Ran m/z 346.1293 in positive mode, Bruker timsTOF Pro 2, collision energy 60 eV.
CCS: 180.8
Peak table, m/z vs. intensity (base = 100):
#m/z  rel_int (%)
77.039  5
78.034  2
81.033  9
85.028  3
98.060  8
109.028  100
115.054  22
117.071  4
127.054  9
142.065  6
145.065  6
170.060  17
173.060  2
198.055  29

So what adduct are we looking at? [M+H]+. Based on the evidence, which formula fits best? C18H19NO6. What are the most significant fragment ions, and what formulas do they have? 198.055 C12H8NO2+, 170.060 C11H8NO+, 145.065 C10H9O+, 127.054 C10H7+, 109.028 C6H5O2+, 98.060 C5H8NO+, 81.033 C5H5O+, 77.039 C6H5+. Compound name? 2-{4-[3-(phenoxymethyl)furan-2-carbonyl]morpholin-2-yl}acetic acid. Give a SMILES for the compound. c1(OCc2ccoc2C(=O)N2CCOC(CC(=O)O)C2)ccccc1.
